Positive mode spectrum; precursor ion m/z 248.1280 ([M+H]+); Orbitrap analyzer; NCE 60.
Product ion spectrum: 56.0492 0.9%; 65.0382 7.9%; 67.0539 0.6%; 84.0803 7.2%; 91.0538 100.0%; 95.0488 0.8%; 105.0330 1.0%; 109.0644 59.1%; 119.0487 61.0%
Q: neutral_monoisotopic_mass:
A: 247.1208
Q: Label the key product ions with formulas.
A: 119.0487 C8H7O+, 91.0538 C7H7+, 65.0382 C5H5+
Q: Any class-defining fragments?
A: 84.0803 = tetrahydropyridinium (piperidine type)
Q: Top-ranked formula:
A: C14H17NO3
Q: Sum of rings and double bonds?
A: 7
Q: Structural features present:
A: carboxylic acid, amide, benzene ring, piperidine
Q: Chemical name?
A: 1-(3-METHYLBENZOYL)PIPERIDINE-2-CARBOXYLIC ACID
Q: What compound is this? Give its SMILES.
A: Cc1cccc(C(=O)N2CCCCC2C(=O)O)c1
